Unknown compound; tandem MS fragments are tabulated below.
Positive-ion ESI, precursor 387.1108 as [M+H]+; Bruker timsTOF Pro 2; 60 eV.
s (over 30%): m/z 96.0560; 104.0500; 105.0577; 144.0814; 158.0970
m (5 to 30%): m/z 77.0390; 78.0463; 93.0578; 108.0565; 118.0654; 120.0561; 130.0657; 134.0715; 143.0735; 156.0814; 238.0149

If [M+H]+ is correct, the neutral compound is 387.1108 - 1.0073 = 386.1035 Da.
Candidates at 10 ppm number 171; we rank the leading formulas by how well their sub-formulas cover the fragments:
C19H19FN4S2 0.0 ppm, 100%
C20H19ClN2O4 +0.5 ppm, 100%
C14H11F5N8 +2.2 ppm, 100%
C16H17F3N4O2S +2.8 ppm, 100%
Tie-break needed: C16H17F3N4O2S = C14H11F5N8 on fragment coverage. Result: C16H17F3N4O2S (+2.8 ppm, RDBE 9).
Sub-formulas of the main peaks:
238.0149 C8H7F3NO2S+, loss of C8H11N3
134.0715 C7H8N3+, loss of C9H10F3NO2S
130.0657 C9H8N+, loss of C7H10F3N3O2S
104.0500 C7H6N+, loss of C9H12F3N3O2S
96.0560 C4H6N3+, loss of C12H12F3NO2S
Rough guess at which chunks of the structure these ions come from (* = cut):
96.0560 *Nc1cccnn1
Solution: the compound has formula C16H17F3N4O2S and SMILES O=S(=O)(c1ccccc1N1CCC(Nc2cccnn2)CC1)C(F)(F)F.
